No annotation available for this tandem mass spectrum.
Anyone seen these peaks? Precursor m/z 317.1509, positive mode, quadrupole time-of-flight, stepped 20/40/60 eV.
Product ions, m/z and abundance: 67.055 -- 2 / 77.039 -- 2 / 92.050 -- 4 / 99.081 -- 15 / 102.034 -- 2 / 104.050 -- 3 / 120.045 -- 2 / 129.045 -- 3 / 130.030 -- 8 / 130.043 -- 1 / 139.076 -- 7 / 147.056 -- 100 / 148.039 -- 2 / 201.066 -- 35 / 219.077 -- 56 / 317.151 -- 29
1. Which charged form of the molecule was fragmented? [M+H]+
2. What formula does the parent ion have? C17H21N2O4+
3. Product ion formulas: 219.077 C11H11N2O3+; 201.066 C11H9N2O2+; 147.056 C8H7N2O+; 130.030 C8H4NO+; 99.081 C6H11O+
4. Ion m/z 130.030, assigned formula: C8H4NO+
5. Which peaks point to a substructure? 77.039 = phenyl
6. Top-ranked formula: C17H20N2O4
7. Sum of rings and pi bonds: 9
8. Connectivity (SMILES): COC1CCCC1OC(=O)CCn1cnc2ccccc2c1=O
